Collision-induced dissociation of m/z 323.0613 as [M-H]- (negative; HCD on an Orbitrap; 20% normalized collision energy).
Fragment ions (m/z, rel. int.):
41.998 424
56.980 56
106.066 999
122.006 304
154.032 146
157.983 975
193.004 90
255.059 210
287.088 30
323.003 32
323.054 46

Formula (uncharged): C15H17ClN2O2S. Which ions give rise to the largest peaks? 157.983 C6H5ClNS-; 106.066 C7H8N-; 41.998 CNO-. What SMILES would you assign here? COC(CNC(=O)Nc1ccccc1C)c1ccc(Cl)s1.
